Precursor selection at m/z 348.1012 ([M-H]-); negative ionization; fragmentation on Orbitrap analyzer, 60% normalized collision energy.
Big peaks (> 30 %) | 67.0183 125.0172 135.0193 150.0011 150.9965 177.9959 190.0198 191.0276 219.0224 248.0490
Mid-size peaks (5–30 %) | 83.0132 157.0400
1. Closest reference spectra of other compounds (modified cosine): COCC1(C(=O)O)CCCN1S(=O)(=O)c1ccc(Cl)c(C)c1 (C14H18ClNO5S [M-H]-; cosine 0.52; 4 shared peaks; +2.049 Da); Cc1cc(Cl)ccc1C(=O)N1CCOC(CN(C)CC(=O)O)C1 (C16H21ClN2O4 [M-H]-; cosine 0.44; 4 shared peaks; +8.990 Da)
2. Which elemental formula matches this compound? C16H19N3O4S
3. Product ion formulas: 248.0490 C11H10N3O2S-, 219.0224 C10H7N2O2S-, 191.0276 C9H7N2OS-, 177.9959 C8H4NO2S-, 150.9965 C6H3N2OS-, 150.0011 C7H4NOS-, 125.0172 C5H5N2S-, 67.0183 C4H3O-
4. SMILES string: CC(C)(C)OC(=O)N1CCc2nc(NC(=O)c3ccoc3)sc2C1
